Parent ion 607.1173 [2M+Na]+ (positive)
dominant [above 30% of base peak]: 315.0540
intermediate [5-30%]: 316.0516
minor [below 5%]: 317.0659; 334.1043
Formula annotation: C12H12N4O3S. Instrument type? Bruker timsTOF Pro 2. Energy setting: 20 eV. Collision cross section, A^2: 241.9.
